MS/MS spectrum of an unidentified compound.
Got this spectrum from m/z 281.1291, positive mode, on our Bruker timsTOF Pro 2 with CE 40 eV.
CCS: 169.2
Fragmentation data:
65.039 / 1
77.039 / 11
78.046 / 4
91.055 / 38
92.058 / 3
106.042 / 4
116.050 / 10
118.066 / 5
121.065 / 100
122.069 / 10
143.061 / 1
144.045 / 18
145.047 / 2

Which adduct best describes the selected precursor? [M+H]+
Molecular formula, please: C17H16N2O2
Deduced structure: COc1cccc(CNC(=O)c2ccc3cc[nH]c3c2)c1
Proper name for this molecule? N-[(3-methoxyphenyl)methyl]-1H-indole-6-carboxamide
